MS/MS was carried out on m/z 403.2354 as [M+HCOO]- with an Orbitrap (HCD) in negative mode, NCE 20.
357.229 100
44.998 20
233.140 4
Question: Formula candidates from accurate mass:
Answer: C12H32ClFN8O (+0.1 ppm), C11H32FN8O2P (+0.6 ppm), C20H30N4O2 (+0.9 ppm), C13H30N10S (-1.0 ppm), C10H31FN10OS (-4.2 ppm); 15 CHNOPSFCl formulas within 5 ppm
Question: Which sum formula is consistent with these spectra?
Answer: C20H30N4O2
Question: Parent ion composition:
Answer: C21H31N4O4-
Question: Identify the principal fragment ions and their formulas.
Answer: 357.229 C20H29N4O2-; 233.140 C12H17N4O-
Question: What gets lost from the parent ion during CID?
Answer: CH2O2 (formic acid from the adduct) to 357.229
Question: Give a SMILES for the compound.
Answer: CC(NC(=O)CC1CCCCC1)C(=O)NC1CCN(c2ccccn2)C1
